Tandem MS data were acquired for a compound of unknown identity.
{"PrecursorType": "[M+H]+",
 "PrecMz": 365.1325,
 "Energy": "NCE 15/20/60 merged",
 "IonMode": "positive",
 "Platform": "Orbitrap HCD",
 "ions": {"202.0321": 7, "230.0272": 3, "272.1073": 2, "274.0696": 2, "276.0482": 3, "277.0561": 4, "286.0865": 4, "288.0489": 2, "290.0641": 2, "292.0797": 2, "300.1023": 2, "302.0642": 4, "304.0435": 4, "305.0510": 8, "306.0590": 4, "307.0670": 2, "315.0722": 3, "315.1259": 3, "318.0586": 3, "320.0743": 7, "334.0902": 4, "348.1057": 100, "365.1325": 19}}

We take [M+H]+, so the intact neutral weighs 365.1325 - 1.0073 = 364.1252 Da.
My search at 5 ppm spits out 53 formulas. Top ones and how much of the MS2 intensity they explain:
C10H25FN4O5S2 +0.5 ppm, 98%
C21H20N2O2S +1.9 ppm, 100%
C11H18F2N8O2S +3.0 ppm, 100%
Parsimony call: C21H20N2O2S (+1.9 ppm, RDBE 13) beats C11H18F2N8O2S, which covers the fragments equally but needs more heteroatom kinds.
Assign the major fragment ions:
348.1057 C21H18NO2S+, loss of ammonia (H3N)
334.0902 C20H16NO2S+, loss of CH5N
320.0743 C19H14NO2S+, loss of C2H7N
305.0510 C18H11NO2S+, loss of C3H10N
304.0435 C18H10NO2S+, loss of C3H11N
302.0642 C19H12NOS+, loss of C2H9NO
202.0321 C11H8NOS+, loss of C10H13NO
Each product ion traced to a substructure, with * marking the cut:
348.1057 *CC(C)c1ccc(-c2c(O)cc(C)c3[nH]c(=O)c4sccc4c23)cc1
334.0902 *C(C)c1ccc(-c2c(O)cc(C)c3[nH]c(=O)c4sccc4c23)cc1
305.0510 *c1ccc(-c2c(O)cc(C)c3[nH]c(=O)c4sccc4c23)cc1
304.0435 *c1ccc(-c2c(O)cc(C)c3[nH]c(=O)c4sccc4c23)cc1
We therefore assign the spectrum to c12[nH]c(=O)c3sccc3c1c(-c1ccc(C(C)CN)cc1)c(O)cc2C, a compound of formula C21H20N2O2S.
